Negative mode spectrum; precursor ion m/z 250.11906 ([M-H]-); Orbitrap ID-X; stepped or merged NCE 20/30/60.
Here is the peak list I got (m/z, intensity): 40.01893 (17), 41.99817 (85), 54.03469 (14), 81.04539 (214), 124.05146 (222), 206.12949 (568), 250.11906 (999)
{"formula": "C12H17N3O3", "smiles": "Cn1cnc(C(=O)N2CCCC(C)(C(=O)O)C2)c1"}
